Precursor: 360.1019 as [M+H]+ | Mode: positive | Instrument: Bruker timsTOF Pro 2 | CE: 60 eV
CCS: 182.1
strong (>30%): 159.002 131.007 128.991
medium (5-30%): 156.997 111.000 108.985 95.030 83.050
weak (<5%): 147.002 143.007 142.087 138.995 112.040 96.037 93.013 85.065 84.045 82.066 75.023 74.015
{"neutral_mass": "359.0936", "precursor_ion": "C16H20ClFNO5+", "fragments": "159.002 C7H5ClFO+; 138.995 C7H4ClO+; 131.007 C6H5ClF+; 128.991 C6H3ClF+; 111.000 C6H4Cl+; 95.030 C6H4F+; 85.065 C5H9O+; 83.050 C5H7O+", "formula": "C16H19ClFNO5", "rdbe": "7", "groups": "carboxylic acid; amide; benzene ring; aryl fluoride; aryl chloride", "smiles": "O=C(O)CCN(C(=O)COc1ccc(F)c(Cl)c1)C1CCOCC1"}
